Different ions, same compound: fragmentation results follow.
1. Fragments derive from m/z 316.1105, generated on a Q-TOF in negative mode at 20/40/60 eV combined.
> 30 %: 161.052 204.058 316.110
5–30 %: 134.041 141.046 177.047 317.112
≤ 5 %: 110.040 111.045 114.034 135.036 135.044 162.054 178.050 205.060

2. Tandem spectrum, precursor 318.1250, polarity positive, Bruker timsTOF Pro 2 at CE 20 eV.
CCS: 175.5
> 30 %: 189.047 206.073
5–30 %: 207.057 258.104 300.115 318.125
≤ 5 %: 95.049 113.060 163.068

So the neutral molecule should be 317.1178 from 316.1105 as [M-H]-; 317.1177 from 318.1250 as [M+H]+.
Formula	C16H16FN3O3
Fragments	from the [M-H]- precursor, 204.058 C10H7FN3O-; 161.052 C9H6FN2-; 141.046 C9H5N2-; 111.045 C6H7O2-
Smiles	O=C(O)CC(NC(=O)c1cnn(-c2ccccc2F)c1)C1CC1
